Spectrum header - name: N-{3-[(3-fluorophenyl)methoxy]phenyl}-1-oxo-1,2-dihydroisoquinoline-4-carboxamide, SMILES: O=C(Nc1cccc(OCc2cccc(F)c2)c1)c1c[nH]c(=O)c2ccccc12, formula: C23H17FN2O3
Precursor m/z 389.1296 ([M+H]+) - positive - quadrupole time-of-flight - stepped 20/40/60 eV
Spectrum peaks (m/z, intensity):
109.0463[100] C7H6F+
389.1306[71] C23H18FN2O3+
172.0400[71]
254.0984[25]
218.0989[22] C13H13FNO+
144.0448[15] C9H6NO+
89.0389[8] C7H5+
146.0609[6]
CCS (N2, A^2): 182.2
